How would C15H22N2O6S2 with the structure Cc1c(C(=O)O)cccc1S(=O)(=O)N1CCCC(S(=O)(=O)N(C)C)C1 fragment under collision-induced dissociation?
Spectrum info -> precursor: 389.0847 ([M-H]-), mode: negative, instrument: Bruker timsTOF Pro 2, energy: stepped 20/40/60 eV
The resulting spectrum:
mass = { 64.9697, 108.0126, 162.0597, 238.0908, 255.0481, 302.0527, 345.0945, 389.0847 };
height = { 23, 495, 65, 187, 1000, 172, 105, 625 };
assignment = ["HO2S-", "C2H6NO2S-", "C6H12NO2S-", "C12H16NO2S-", "C7H15N2O4S2-", "C12H16NO4S2-", "C14H21N2O4S2-", "C15H21N2O6S2-"]
CCS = 179.5
